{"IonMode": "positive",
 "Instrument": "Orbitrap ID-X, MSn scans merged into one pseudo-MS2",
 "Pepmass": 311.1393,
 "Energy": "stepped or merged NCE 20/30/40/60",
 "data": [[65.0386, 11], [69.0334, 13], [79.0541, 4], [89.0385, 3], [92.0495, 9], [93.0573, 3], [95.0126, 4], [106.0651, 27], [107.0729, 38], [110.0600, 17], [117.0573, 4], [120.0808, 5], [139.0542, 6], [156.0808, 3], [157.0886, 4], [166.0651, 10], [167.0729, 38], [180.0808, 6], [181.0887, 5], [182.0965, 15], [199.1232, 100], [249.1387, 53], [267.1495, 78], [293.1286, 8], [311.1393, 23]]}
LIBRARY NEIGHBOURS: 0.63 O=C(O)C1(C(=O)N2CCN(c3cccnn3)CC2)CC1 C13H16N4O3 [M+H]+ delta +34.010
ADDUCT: [M+H]+
CANDIDATE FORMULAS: C18H18N2O3 (+0.9 ppm), C13H21F3N2OS (-2.1 ppm), C16H23O4P (-4.4 ppm); 21 CHNOPSFCl formulas within 5 ppm
FORMULA: C18H18N2O3
SMILES: C(=O)(Nc1cc(Cc2ccccn2)ccc1C)C1(C(=O)O)CC1
